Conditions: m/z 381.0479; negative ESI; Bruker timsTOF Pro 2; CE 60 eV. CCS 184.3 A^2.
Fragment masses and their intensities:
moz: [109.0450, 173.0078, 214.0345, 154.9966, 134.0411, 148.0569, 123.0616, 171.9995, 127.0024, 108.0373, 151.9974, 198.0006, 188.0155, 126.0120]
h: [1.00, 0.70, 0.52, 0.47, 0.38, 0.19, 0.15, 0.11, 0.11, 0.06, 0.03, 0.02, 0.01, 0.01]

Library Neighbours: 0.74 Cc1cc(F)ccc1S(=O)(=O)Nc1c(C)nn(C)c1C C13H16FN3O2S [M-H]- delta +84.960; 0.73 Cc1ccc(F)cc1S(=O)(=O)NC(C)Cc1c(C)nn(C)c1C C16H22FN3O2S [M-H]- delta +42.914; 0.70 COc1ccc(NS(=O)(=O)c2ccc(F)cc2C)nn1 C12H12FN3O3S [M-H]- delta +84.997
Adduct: [M-H]-
Candidate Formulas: C17H16ClFN2O3S (-0.6 ppm), C17H13ClF6O (-1.9 ppm), C18H11F5N2S (-3.0 ppm), C22H16Cl2O2 (+6.4 ppm), C13H14N6O4S2 (+8.9 ppm); 200 CHNOPSFCl formulas within 10 ppm
Formula: C17H16ClFN2O3S
Fragments: 214.0345 C9H9FNO2S-, 173.0078 C7H6FO2S-, 151.9974 C7H3FNS-, 127.0024 C6H4FS-, 108.0373 C7H5F-
Smiles: C1CN(c2ccccc2Cl)C(=O)C1NS(=O)(=O)c1ccc(F)cc1C
Name: N-[1-(2-chlorophenyl)-2-oxopyrrolidin-3-yl]-4-fluoro-2-methylbenzene-1-sulfonamide
